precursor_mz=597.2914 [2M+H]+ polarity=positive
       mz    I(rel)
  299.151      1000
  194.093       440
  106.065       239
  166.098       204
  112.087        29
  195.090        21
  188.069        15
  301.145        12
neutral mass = 298.1430
formula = C16H18N4O2
precursor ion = C32H37N8O4+
fragments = 299.151 C16H19N4O2+; 194.093 C9H12N3O2+; 106.065 C7H8N+
smiles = Cc1n[nH]c(C)c1NC(=O)C1CC(=O)N(c2ccccc2)C1
instrument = Bruker timsTOF Pro 2
collision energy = 20/40/60 eV combined
ccs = 242.8
